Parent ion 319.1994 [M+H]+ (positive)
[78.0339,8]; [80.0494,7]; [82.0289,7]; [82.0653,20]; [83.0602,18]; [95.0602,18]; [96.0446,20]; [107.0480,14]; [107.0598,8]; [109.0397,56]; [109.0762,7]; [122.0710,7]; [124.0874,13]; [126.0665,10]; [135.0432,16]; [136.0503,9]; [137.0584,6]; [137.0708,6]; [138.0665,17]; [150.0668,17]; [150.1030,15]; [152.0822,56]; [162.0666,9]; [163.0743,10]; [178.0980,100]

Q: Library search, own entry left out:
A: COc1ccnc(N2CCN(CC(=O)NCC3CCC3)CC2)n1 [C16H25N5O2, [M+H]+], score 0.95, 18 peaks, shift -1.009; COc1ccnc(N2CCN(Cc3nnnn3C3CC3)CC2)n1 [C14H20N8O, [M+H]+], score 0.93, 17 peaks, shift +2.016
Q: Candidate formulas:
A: C14H22N8O (+1.5 ppm), C14H30N4S2 (+2.9 ppm), C13H27ClN6O (-4.3 ppm), C18H26N2O3 (-7.0 ppm); 17 CHNOPSFCl formulas within 10 ppm
Q: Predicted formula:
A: C14H22N8O
Q: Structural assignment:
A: CCCn1nnnc1CN1CCN(c2nccc(OC)n2)CC1
Q: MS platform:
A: Bruker timsTOF Pro 2
Q: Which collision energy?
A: 60 eV
Q: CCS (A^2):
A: 171.9
